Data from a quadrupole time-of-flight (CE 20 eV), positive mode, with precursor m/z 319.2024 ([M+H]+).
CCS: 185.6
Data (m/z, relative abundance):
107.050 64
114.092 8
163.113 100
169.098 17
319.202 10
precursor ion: C18H27N2O3+
formula: C18H26N2O3
groups: urea, benzene ring
smiles: CC(C)COc1ccc(CNC(=O)NC2CC3CCC2O3)cc1
